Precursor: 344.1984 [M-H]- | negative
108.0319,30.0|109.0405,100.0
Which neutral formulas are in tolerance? C19H27N3O3 (+1.3 ppm), C17H26F3N3O (+8.3 ppm), C11H28FN5O6 (+9.6 ppm), C16H28F5NO (-9.9 ppm); 27 CHNOPSFCl formulas within 10 ppm. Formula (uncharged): C19H27N3O3. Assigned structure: O=C(CC1CCCC1)NC1CCC(C(=O)Nc2cnccc2O)CC1. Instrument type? Bruker timsTOF Pro 2. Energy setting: 60 eV. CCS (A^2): 209.5.
